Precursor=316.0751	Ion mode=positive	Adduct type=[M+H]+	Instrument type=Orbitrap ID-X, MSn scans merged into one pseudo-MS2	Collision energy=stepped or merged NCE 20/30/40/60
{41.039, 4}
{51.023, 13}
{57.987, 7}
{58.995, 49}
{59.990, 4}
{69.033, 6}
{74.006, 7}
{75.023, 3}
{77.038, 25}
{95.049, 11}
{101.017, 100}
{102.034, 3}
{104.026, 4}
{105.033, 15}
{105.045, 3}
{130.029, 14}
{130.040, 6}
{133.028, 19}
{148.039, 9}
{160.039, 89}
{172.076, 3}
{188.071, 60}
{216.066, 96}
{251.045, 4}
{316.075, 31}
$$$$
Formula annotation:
C15H13N3O3S
Write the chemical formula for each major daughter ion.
216.066 C12H10NO3+, 188.071 C11H10NO2+, 160.039 C9H6NO2+, 101.017 C3H5N2S+, 77.038 C6H5+
The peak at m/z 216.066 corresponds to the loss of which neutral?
C3H4N2S
Diagnostic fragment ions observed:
105.033 = benzoyl; 77.038 = phenyl
Translate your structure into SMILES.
O=C(CCCN1C(=O)c2ccccc2C1=O)Nc1nccs1
Proper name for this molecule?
4-(1,3-dioxo-2,3-dihydro-1H-isoindol-2-yl)-N-(1,3-thiazol-2-yl)butanamide
